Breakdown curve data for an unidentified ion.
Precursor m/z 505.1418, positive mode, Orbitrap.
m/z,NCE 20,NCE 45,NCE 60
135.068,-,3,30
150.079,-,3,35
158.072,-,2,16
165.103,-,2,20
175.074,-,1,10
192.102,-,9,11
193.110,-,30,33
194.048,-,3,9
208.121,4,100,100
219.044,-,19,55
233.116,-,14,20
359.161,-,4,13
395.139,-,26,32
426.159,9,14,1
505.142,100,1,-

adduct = [M+H]+
fragments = 395.139 C20H20ClN6O+, 359.161 C20H19N6O+, 192.102 C11H14NO2+, 165.103 C9H13N2O+
formula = C22H25ClN6O4S
class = Organoheterocyclic compounds > Oxazinanes > Morpholines
smiles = COc1cc(N2CCOCC2)ccc1Nc1ncc(Cl)c(Nc2ccccc2NS(C)(=O)=O)n1
